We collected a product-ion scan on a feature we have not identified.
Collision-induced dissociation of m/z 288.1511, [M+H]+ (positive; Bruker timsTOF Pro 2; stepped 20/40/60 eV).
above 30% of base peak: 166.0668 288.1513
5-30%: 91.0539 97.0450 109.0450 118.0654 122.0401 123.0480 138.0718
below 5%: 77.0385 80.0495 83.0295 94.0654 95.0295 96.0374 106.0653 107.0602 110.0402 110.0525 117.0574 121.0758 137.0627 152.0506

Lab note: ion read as [M+H]+, so M = 288.1511 - 1.0073 = 287.1438 Da.
The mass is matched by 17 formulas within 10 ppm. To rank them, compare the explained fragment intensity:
C16H18FN3O +1.5 ppm, 99%
C13H19F2N3O2 -2.5 ppm, 99%
C14H23FNO2P -4.2 ppm, 96%
The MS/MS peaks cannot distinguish C16H18FN3O from C13H19F2N3O2. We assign C16H18FN3O (+1.5 ppm error, RDBE 9).
Sub-formulas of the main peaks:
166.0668 C9H9FNO+, loss of C7H10N2
138.0718 C8H9FN+, loss of C8H10N2O
123.0480 C7H6FN+, loss of C9H13N2O
122.0401 C7H5FN+, loss of C9H14N2O
118.0654 C8H8N+, loss of C8H11FN2O
109.0450 C7H6F+, loss of C9H13N3O; fluorobenzyl
97.0450 C6H6F+, loss of C10H13N3O
Structural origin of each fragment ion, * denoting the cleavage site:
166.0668 *C(=O)c1ccc(N(C)C)c(F)c1
138.0718 *c1ccc(N(C)C)c(F)c1
118.0654 *c1ccc(N(C)C)c(*)c1
97.0450 *c1ccc(*)c(F)c1
The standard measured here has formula C16H18FN3O and structure c1(N(C)C)ccc(C(=O)NC(C)c2ccncc2)cc1F.
